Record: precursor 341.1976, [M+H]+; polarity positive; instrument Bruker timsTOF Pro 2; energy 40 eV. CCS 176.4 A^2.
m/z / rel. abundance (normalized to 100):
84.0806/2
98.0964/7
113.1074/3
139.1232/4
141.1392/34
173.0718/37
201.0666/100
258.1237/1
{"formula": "C19H24N4O2", "fragments": "201.0666 C11H9N2O2+, 173.0718 C10H9N2O+, 141.1392 C8H17N2+, 139.1232 C8H15N2+, 98.0964 C6H12N+", "smiles": "O=C(CCc1nc2ccccc2c(=O)[nH]1)N1CCCN2CCCC2C1"}
